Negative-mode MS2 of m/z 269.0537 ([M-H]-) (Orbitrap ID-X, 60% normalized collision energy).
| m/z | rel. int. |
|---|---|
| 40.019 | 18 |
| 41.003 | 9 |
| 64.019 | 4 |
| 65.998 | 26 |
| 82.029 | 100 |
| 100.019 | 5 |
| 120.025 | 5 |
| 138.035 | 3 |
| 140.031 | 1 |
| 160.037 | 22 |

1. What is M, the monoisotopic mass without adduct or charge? 270.0616
2. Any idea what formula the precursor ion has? C12H8F3N2O2-
3. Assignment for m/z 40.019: C2H2N-
4. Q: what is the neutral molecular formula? C12H9F3N2O2
5. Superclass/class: Anilides
6. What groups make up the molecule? amide; benzene ring; trifluoromethyl
7. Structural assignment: c1cc(C(F)(F)F)ccc1NC(=O)c1cnoc1C
8. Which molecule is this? leflunomide
